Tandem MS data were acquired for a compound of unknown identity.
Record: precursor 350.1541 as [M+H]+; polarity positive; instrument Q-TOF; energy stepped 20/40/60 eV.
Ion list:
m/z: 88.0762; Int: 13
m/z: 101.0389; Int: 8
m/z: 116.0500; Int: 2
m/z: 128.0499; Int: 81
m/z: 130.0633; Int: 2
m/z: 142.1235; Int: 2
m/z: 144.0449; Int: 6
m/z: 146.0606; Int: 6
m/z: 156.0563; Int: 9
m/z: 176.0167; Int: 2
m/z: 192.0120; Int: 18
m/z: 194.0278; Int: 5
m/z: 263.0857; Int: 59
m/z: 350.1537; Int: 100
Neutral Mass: 349.1460
Precursor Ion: C17H24N3O3S+
Formula: C17H23N3O3S
Rdbe: 8
Groups: tertiary amine, sulfonamide, benzene ring, pyridine, morpholine
Smiles: CC(C)(CNS(=O)(=O)c1cccc2cnccc12)N1CCOCC1
